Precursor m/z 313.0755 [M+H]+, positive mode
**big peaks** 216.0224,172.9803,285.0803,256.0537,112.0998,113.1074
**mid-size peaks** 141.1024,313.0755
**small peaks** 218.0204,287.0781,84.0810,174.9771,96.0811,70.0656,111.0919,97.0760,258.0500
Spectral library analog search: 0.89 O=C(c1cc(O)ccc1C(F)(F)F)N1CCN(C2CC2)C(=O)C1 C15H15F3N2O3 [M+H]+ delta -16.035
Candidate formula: C14H14ClFN2O3
What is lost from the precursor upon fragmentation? CO (carbon monoxide) to 285.0803
Candidate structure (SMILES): O=C(c1cc(F)c(O)c(Cl)c1)N1CCN(C2CC2)C(=O)C1
Instrument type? Bruker timsTOF Pro 2
Collision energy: 20 eV
CCS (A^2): 172.8
